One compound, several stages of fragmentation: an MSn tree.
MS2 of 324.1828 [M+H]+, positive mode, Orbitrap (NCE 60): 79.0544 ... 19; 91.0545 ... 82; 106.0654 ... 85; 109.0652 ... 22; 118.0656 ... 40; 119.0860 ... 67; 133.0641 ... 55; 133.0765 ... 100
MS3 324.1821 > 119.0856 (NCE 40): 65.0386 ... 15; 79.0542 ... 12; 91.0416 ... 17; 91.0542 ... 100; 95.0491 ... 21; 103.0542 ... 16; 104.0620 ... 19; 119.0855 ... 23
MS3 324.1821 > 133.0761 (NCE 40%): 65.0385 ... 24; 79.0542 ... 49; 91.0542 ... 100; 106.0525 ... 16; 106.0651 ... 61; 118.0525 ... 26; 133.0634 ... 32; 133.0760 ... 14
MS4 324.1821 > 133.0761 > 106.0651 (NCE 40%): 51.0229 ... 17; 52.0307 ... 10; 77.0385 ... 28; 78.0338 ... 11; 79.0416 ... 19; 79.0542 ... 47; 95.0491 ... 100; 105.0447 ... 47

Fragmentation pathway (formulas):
C18H22N5O+ -(C9H11N5O)-> C9H11+
FORMULA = C18H21N5O
SMILES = Cc1ccc(-n2nnnc2NCC(O)c2cc(C)cc(C)c2)cc1
